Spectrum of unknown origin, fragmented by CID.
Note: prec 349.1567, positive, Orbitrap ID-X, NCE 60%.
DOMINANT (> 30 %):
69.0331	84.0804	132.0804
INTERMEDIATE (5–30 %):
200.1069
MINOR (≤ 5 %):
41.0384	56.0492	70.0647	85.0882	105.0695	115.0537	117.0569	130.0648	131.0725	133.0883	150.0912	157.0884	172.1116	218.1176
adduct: [M+H]+
formula: C18H24N2O3S
name: 1-CYCLOPROPANECARBONYL-5-METHYL-6-(PIPERIDINE-1-SULFONYL)-2,3-DIHYDRO-1H-INDOLE
smiles: Cc1cc2c(cc1S(=O)(=O)N1CCCCC1)N(C(=O)C1CC1)CC2
